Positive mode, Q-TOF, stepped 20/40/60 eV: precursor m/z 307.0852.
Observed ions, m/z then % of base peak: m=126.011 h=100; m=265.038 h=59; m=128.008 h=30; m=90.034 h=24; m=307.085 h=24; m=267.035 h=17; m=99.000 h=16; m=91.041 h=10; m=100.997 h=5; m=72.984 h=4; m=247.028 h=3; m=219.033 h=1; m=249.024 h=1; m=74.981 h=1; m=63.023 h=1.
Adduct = [M+H]+
Neutral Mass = 306.0771
Precursor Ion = C15H16ClN2O3+
Fragments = 265.038 C12H10ClN2O3+, 247.028 C12H8ClN2O2+, 126.011 C6H5ClN+, 91.041 C6H5N+, 90.034 C6H4N+
Neutral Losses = C3H6 (propene) to 265.038
Formula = C15H15ClN2O3
Rdbe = 9
Groups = ester, pyridine, aryl chloride
Smiles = CC(C)OC(=O)c1ccn(Cc2ccc(Cl)cn2)c(=O)c1
